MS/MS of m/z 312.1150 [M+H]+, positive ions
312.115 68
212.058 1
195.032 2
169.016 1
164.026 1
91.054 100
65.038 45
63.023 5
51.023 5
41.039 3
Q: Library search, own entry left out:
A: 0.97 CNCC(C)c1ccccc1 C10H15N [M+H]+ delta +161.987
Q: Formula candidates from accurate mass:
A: C19H18ClNO (+0.1 ppm), C14H15F2N3O3 (-1.4 ppm), C9H18FN5O4S (+4.4 ppm); 22 CHNOPSFCl formulas within 5 ppm
Q: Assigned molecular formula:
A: C19H18ClNO
Q: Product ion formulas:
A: 91.054 C7H7+, 65.038 C5H5+, 63.023 C5H3+, 51.023 C4H3+
Q: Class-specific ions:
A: 91.054 = benzyl/tropylium
Q: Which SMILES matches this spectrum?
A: O=C1C=C(NCc2ccccc2)CC(c2ccc(Cl)cc2)C1
Q: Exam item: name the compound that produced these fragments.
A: 3-(benzylamino)-5-(4-chlorophenyl)cyclohex-2-en-1-one
Q: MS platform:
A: Orbitrap ID-X, MSn scans merged into one pseudo-MS2
Q: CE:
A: stepped or merged NCE 20/40/45/60
